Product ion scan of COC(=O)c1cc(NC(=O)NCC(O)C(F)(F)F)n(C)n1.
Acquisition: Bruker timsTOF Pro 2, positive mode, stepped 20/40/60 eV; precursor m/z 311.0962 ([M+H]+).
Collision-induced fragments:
79.0295;20 <C4H3N2+> / 81.0088;73 <C3HN2O+> / 94.0404;21 <C4H4N3+> / 124.0510;87 <C5H6N3O+> / 150.0301;1000 <C6H4N3O2+> / 279.0702;806 <C9H10F3N4O3+> / 297.0812;24 <C9H12F3N4O4+> / 311.0962;26 <C10H14F3N4O4+>
